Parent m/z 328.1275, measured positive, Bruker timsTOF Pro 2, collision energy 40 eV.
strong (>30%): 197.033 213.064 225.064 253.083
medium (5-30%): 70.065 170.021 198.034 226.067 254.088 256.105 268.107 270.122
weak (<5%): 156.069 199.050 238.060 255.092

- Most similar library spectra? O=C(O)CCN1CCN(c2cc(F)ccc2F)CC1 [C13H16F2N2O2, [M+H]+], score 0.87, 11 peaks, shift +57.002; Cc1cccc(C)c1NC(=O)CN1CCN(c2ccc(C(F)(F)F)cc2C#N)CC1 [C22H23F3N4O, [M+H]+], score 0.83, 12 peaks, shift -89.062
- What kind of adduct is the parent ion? [M+H]+
- Enter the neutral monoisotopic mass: 327.1195
- Formula: C15H16F3N3O2
- Give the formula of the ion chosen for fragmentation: C15H17F3N3O2+
- Major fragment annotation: 270.122 C13H15F3N3+; 268.107 C15H14N3O2+; 256.105 C12H13F3N3+; 225.064 C11H8F3N2+; 213.064 C10H8F3N2+; 197.033 C9H4F3N2+; 170.021 C8H3F3N+; 70.065 C4H8N+
- SMILES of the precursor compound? COCC(=O)N1CCN(c2ccc(C#N)c(C(F)(F)F)c2)CC1
